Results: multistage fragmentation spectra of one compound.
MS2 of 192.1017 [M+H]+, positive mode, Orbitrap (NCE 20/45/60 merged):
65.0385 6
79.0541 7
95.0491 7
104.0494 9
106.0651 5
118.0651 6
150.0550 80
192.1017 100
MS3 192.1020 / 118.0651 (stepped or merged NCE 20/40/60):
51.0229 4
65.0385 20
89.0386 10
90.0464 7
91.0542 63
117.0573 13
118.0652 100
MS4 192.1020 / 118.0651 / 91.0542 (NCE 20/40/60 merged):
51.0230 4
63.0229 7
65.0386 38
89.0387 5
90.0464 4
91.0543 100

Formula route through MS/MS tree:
C11H14NO2+, minus C3H6O2 gives C8H8N+, minus CHN gives C7H7+
1. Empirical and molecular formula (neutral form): C11H13NO2
2. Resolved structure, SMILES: O=C(O)c1cccc(N2CCCC2)c1
